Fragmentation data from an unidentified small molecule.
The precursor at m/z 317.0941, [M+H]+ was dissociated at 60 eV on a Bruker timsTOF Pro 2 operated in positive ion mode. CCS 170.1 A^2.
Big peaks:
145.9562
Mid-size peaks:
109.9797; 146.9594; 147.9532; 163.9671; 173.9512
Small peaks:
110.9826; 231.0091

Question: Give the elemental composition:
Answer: C13H18Cl2N4O
Question: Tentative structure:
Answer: CN(CCN1CCNCC1)C(=O)c1ncc(Cl)cc1Cl
